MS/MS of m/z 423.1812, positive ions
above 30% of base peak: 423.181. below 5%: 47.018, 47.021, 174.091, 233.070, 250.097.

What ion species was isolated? [M+H]+
neutral_monoisotopic_mass: 422.1743
Which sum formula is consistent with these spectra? C26H22N4O2
For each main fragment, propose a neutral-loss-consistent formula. 174.091 C11H12NO+
What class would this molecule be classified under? Organoheterocyclic compounds / Quinolines and derivatives
Groups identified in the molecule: amide; methoxy; benzene ring; pyridine; indole
Compound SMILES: COc1ccc2[nH]cc(CCNC(=O)c3cc(-c4ccccn4)nc4ccccc34)c2c1
Best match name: N-[2-(5-METHOXY-1H-INDOL-3-YL)ETHYL]-2-(PYRIDIN-2-YL)QUINOLINE-4-CARBOXAMIDE
MS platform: Orbitrap ID-X
Collision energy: NCE 20%
